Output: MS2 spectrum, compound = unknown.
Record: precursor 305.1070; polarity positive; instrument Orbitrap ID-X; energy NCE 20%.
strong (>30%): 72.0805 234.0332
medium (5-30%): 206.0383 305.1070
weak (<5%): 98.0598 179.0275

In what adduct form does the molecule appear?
[M+H]+
What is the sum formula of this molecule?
C14H16N4O2S
Putative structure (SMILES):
Cc1ccc(C(c2sc3ncnn3c2O)N2CCCC2)o1
